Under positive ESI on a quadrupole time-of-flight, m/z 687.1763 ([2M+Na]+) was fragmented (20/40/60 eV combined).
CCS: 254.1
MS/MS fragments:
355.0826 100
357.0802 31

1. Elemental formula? C17H17ClN2O3
